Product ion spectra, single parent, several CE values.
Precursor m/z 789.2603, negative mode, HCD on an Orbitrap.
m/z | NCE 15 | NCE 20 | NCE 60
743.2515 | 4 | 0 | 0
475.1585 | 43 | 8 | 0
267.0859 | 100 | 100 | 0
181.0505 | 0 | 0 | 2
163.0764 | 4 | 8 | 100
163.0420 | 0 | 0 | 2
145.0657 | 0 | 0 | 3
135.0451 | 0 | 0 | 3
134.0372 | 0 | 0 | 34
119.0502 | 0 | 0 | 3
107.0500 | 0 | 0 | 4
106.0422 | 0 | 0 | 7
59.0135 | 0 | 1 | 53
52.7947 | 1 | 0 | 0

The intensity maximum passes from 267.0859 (C13H15O6-) at low energy to 163.0764 (C10H11O2-) at high energy.
{"adduct": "[M+HCOO]-", "formula": "C37H44O16", "smiles": "CC(=O)OC(C)C(O)(Cc1ccc(O)cc1)C(=O)OC(C)C(O)(Cc1ccc(O)cc1)C(=O)OCc1ccc(OC2OC(CO)C(O)C(O)C2O)cc1"}
